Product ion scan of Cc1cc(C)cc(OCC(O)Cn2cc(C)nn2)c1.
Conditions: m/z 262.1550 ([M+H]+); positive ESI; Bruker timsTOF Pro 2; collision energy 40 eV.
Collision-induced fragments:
77.0394 (192, C6H5+), 79.0552 (210, C6H7+), 84.0564 (999, C3H6N3+), 91.0551 (230, C7H7+), 103.0550 (162, C8H7+), 105.0706 (987, C8H9+), 133.1021 (227, C10H13+), 140.0823 (391, C6H10N3O+)
Ion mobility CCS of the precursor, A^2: 168.3
